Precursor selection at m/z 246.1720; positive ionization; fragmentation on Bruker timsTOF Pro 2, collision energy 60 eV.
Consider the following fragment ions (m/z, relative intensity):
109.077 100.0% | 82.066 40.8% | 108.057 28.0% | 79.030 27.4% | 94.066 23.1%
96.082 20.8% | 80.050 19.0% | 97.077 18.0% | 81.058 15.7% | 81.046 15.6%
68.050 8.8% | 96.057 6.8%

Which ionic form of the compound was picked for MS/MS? [M+H]+
Annotate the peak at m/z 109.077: C6H9N2+
Which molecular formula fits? C13H19N5
Degree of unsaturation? 7
Proposed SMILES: CCCn1nc(C)c(CNc2cnccn2)c1C
Compound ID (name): N-[(3,5-dimethyl-1-propyl-1H-pyrazol-4-yl)methyl]pyrazin-2-amine
